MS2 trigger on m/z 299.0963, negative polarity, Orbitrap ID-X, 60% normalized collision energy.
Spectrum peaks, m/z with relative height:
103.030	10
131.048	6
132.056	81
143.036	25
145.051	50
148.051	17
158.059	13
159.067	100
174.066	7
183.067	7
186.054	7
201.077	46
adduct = [M-H]-
fragments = 159.067 C8H7N4-; 145.051 C7H5N4-; 132.056 C7H6N3-
formula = C15H16N4OS
smiles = n1cnc(NCC(C)(O)Cc2ccsc2)c2ccncc12
